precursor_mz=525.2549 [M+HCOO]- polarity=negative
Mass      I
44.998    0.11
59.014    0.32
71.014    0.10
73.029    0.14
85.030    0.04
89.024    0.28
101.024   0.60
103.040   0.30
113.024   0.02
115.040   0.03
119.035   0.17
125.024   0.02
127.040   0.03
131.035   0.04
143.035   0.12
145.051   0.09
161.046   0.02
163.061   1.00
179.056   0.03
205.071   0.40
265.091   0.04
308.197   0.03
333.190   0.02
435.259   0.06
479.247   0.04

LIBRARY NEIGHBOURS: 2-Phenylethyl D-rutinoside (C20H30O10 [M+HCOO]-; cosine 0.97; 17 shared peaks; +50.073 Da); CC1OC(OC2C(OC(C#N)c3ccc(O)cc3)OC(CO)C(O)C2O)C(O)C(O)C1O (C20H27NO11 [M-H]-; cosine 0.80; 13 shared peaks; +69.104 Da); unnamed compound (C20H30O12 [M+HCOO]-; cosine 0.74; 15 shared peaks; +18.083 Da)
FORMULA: C22H40O11
CLASS: Lipids and lipid-like molecules > Fatty Acyls > Fatty acyl glycosides
SMILES: C(C)(C)(O)CCC=C(C)CCOC1OC(COC2OC(C)C(O)C(O)C2O)C(O)C(O)C1O
INSTRUMENT: Orbitrap ID-X
COLLISION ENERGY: NCE 30%
